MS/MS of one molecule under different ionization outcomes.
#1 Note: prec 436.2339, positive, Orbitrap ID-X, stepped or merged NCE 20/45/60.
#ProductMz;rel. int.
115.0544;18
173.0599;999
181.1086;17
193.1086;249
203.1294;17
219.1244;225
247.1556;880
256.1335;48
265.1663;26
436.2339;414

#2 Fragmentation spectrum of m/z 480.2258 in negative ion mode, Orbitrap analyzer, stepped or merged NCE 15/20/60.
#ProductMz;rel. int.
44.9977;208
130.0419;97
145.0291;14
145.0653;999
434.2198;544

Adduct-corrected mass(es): 435.2266 from 436.2339 as [M+H]+; 435.2276 from 480.2258 as [M+HCOO]-.
1. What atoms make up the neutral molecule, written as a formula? C24H29N5O3
2. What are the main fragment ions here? from the [M+H]+ precursor, 256.1335 C16H18NO2+, 247.1556 C13H19N4O+, 219.1244 C11H15N4O+, 193.1086 C9H13N4O+, 173.0599 C11H9O2+
3. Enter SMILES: CCc1ccc2occ(C(=O)NC3CCCN(c4cc(N5CCOCC5)ncn4)C3)c2c1
